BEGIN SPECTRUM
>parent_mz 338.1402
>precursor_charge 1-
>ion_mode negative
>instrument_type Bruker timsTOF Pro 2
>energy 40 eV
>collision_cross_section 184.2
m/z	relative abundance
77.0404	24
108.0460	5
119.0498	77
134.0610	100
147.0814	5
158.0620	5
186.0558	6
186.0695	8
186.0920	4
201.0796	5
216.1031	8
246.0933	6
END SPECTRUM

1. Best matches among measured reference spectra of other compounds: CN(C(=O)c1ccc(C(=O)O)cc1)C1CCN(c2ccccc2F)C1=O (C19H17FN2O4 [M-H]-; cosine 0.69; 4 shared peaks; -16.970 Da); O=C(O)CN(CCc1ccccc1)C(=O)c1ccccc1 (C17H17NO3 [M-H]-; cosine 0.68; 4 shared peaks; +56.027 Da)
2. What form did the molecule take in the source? [M-H]-
3. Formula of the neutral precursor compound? C20H21NO4
4. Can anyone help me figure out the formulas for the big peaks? 216.1031 C13H14NO2-, 186.0695 C12H10O2-, 134.0610 C8H8NO-, 119.0498 C8H7O-, 77.0404 C6H5-
5. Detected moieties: carboxylic acid; amide; methoxy; benzene ring
6. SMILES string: COc1cccc(C2CC(N(C)C(=O)c3ccc(C(=O)O)cc3)C2)c1
